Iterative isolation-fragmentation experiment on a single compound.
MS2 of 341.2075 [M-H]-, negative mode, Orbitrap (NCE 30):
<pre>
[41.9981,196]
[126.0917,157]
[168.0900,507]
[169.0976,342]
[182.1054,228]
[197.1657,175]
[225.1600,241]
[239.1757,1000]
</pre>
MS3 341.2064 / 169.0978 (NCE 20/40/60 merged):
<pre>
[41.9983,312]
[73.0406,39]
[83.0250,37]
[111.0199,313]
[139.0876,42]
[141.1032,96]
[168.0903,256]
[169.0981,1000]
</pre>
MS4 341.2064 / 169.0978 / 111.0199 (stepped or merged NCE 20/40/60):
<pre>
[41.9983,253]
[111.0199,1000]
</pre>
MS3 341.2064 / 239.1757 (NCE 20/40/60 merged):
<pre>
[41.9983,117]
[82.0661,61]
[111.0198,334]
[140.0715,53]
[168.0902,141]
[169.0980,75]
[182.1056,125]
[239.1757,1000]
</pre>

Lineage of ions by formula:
C17H29N2O5-, minus C9H16O3 gives C8H13N2O2-, minus C4H10 gives C4H3N2O2-
C17H29N2O5-, minus C4H6O3 gives C13H23N2O2-
Q: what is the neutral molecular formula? C17H30N2O5
Best-matching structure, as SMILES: CCOC(=O)C1OC1C(=O)NC(CC(C)C)C(=O)NCCC(C)C
So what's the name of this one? Aloxistatin
